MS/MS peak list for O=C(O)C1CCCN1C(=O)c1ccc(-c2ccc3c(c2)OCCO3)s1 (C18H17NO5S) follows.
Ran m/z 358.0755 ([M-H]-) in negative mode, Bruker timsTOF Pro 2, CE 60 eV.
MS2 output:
- Abundant, over 30%: 217.033 [C12H9O2S-] / 189.001 [C10H5O2S-]
- Less abundant, 5 to 30%: 191.018 [C10H7O2S-] / 187.019 / 161.005 [C9H5OS-] / 129.033 / 101.039 [C8H5-]
- Low abundance, up to 5%: 154.029
